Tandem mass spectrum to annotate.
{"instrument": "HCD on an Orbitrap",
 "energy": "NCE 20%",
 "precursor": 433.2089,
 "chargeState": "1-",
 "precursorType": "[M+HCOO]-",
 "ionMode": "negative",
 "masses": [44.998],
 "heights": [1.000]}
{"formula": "C20H28N4O4", "smiles": "C12CNCC1OC(=O)N2C1CCN(CC(=O)NCc2ccc(OC)cc2)CC1"}
